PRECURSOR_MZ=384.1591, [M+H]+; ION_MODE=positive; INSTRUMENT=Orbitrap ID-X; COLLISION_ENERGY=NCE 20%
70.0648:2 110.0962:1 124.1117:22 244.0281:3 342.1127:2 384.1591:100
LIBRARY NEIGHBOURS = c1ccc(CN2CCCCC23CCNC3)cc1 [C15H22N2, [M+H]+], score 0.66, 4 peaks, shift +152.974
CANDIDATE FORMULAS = C17H25N3O5S (+0.9 ppm), C10H25N9O3S2 (-0.9 ppm), C15H27F2N3O2S2 (+1.4 ppm), C20H21F4NO2 (+2.6 ppm); 48 CHNOPSFCl formulas within 5 ppm
FORMULA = C17H25N3O5S
RDBE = 7
SMILES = C1CCN(CC=C)C1CNC(=O)c1cc(S(N)(=O)=O)cc(OC)c1OC
NAME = Veralipride
